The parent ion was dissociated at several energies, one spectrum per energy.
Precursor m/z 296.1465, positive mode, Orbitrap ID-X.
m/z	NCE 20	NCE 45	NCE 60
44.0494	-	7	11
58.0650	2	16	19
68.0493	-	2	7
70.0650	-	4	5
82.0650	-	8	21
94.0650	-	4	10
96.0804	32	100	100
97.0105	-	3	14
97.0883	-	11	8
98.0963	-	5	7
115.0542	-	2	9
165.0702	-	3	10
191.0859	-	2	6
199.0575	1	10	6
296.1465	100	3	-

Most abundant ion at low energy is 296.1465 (C19H22NS+); at high energy it is 96.0804 (C6H10N+).
Q: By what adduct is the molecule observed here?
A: [M+H]+
Q: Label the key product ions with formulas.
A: 165.0702 C13H9+; 97.0883 C6H11N+; 97.0105 C5H5S+; 96.0804 C6H10N+; 82.0650 C5H8N+; 58.0650 C3H8N+; 44.0494 C2H6N+
Q: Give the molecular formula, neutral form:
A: C19H21NS
Q: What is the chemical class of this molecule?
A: Organoheterocyclic compounds > Cycloheptathiophenes
Q: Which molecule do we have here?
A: Pizotifen
Q: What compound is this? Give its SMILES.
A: C1CC(=C2c3ccccc3CCc3sccc32)CCN1C
